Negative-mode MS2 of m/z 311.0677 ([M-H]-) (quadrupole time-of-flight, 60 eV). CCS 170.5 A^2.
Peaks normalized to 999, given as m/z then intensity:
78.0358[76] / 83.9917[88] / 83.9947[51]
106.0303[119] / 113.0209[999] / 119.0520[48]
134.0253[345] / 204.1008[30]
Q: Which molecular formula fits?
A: C14H14F2N2O2S
Q: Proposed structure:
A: O=C(NCC(CO)Cc1ccc(F)c(F)c1)c1cscn1
Q: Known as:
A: N-{2-[(3,4-difluorophenyl)methyl]-3-hydroxypropyl}-1,3-thiazole-4-carboxamide
